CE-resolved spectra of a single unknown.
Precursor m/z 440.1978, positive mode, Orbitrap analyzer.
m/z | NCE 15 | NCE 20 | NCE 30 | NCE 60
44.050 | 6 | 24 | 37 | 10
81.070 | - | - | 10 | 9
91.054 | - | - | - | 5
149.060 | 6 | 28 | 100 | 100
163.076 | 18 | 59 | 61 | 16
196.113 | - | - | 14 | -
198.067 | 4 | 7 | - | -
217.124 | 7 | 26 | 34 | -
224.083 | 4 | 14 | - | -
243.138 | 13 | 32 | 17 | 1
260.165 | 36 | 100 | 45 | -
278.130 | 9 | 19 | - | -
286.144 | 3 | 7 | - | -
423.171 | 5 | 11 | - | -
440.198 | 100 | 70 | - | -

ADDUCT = [M+H]+
FRAGMENTS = 423.171 C24H24FN2O4+; 278.130 C14H17FN3O2+; 260.165 C16H22NO2+; 243.138 C16H19O2+; 224.083 C10H11FN3O2+; 44.050 C2H6N+
FORMULA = C24H26FN3O4
SMILES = CC1c2cc3c(cc2C2(CCCC2)CN1C(=O)Nc1ccc(F)c(C(N)=O)c1)OCCO3
